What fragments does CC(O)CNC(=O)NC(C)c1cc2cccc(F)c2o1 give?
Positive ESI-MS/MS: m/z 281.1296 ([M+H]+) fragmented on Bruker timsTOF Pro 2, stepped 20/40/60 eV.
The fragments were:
[76.077, 13] / [89.040, 2] / [109.046, 24] / [115.055, 54] / [133.046, 24] /
[135.061, 28] / [145.046, 4] / [163.056, 100]
